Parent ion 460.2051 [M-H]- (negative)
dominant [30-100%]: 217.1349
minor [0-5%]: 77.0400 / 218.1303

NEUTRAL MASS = 461.2115
CANDIDATE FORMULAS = C27H28FN3O3 (+2.0 ppm), C18H33FN7O2PS (-3.1 ppm), C22H34F2NO5P (-4.1 ppm), C17H40N3O5PS2 (-5.0 ppm), C29H29F2NO2 (-9.2 ppm); 160 CHNOPSFCl formulas within 10 ppm
FORMULA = C27H28FN3O3
PRECURSOR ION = C27H27FN3O3-
FRAGMENTS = 218.1303 C12H16N3O-; 217.1349 C13H17N2O-; 77.0400 C6H5-
RDBE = 15
SMILES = c1ccc(CNC(=O)C2CCN(C(=O)NCc3ccccc3Oc3ccc(F)cc3)CC2)cc1
INSTRUMENT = Bruker timsTOF Pro 2
COLLISION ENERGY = stepped 20/40/60 eV
CCS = 210.0
